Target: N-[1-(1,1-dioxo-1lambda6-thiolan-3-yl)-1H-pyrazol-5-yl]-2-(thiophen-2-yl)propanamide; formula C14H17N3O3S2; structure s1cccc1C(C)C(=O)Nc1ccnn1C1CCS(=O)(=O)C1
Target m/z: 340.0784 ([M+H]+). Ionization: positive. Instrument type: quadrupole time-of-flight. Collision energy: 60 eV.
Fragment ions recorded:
peak 67.054 / 9.1
peak 77.039 / 17.8
peak 78.046 / 6.1
peak 82.028 / 6.6
peak 82.039 / 2.7
peak 84.056 / 15.7
peak 85.011 / 2.6
peak 95.061 / 2.6
peak 107.024 / 5.5
peak 110.035 / 14.2
peak 111.027 / 100.0
peak 113.023 / 4.8
peak 119.017 / 22.7
CCS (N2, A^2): 174.6
